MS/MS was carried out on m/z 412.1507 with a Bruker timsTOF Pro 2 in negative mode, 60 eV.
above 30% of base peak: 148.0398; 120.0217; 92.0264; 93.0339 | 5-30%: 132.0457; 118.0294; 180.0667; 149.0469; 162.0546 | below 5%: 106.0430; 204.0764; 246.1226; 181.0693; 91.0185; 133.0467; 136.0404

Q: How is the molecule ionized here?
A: [M+HCOO]-
Q: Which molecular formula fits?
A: C20H21N3O4
Q: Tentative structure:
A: c1cc(C(=O)NCCO)ccc1OCc1nc(Cc2ccccc2C)no1
